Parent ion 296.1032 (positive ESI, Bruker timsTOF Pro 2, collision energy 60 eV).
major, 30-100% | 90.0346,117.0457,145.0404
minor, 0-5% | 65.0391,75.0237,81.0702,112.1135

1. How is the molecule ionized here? [M+H]+
2. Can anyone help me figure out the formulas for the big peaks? 145.0404 C8H5N2O+, 117.0457 C7H5N2+, 90.0346 C6H4N+
3. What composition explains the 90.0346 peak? C6H4N+
4. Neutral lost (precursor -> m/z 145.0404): C8H9NO2
5. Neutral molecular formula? C16H13N3O3
6. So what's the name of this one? methyl 4-{imidazo[1,2-a]pyridine-2-amido}benzoate
7. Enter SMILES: c1cc(NC(=O)c2cn3ccccc3n2)ccc1C(=O)OC
